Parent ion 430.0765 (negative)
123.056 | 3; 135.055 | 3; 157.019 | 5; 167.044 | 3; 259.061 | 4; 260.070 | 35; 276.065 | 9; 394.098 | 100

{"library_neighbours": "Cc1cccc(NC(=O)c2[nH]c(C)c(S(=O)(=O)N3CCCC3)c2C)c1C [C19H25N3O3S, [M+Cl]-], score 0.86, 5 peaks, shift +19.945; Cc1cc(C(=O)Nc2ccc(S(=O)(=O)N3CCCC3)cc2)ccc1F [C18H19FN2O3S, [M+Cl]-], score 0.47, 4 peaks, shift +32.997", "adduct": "[M+Cl]-", "candidate_formulas": "C18H22ClN3O3S (+0.1 ppm), C17H24Cl2FNO4 (+1.2 ppm), C12H26FNO8S2 (-3.3 ppm); 82 CHNOPSFCl formulas within 5 ppm", "formula": "C18H22ClN3O3S", "name": "N-[(2-CHLOROPHENYL)METHYL]-3,5-DIMETHYL-4-(PYRROLIDINE-1-SULFONYL)-1H-PYRROLE-2-CARBOXAMIDE", "smiles": "Cc1[nH]c(C(=O)NCc2ccccc2Cl)c(C)c1S(=O)(=O)N1CCCC1", "instrument": "Orbitrap ID-X", "collision_energy": "stepped or merged NCE 15/20/60"}
